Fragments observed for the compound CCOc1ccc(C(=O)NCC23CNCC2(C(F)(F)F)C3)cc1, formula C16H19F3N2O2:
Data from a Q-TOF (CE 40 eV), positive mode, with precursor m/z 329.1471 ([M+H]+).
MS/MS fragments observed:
MZ <- c(93.034, 121.029, 149.060, 164.069)
h <- c(9, 100, 74, 4)
Collision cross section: 175.3
